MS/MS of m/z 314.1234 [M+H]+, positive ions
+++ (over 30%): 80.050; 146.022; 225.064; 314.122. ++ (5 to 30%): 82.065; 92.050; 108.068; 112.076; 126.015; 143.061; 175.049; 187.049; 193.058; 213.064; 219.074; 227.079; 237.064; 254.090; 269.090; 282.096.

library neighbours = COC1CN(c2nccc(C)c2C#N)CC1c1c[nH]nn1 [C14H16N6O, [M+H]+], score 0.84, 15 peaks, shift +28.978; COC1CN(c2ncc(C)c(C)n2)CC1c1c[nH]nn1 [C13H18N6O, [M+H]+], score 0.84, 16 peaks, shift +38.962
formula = C13H14F3N5O
precursor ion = C13H15F3N5O+
neutral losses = CH4O (methanol) to 282.096
smiles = COC1CN(c2cccc(C(F)(F)F)n2)CC1c1c[nH]nn1
instrument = Bruker timsTOF Pro 2
collision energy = 20/40/60 eV combined
ccs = 166.0
